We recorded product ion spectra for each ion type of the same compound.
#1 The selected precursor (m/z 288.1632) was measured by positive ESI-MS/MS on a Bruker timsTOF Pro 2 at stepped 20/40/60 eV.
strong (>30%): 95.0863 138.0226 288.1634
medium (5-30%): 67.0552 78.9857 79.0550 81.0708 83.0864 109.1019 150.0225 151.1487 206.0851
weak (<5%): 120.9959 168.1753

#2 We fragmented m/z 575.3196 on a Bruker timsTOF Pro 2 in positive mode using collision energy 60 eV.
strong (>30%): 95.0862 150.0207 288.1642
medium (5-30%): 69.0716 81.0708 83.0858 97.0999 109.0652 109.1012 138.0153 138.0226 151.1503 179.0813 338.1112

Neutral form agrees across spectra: 287.1559 from 288.1632 as [M+H]+, 287.1562 from 575.3196 as [2M+H]+.
FORMULA	C14H25NO3S
FRAGMENTS	from the [M+H]+ precursor, 150.0225 C4H8NO3S+, 138.0226 C3H8NO3S+, 109.1019 C8H13+, 95.0863 C7H11+, 81.0708 C6H9+
SMILES	CS(=O)(=O)CC(=O)N1CCCC1CC1CCCCC1
